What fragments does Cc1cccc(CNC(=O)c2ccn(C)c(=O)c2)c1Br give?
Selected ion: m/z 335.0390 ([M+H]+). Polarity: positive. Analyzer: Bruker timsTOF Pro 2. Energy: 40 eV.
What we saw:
103.0550 5
104.0622 8
109.0526 28
110.0602 34
126.0551 5
135.0556 7
136.0400 8
138.0552 5
153.0662 7
163.0505 7
165.0661 14
182.9805 100
197.9913 6
255.1128 7
335.0391 31
CCS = 174.7
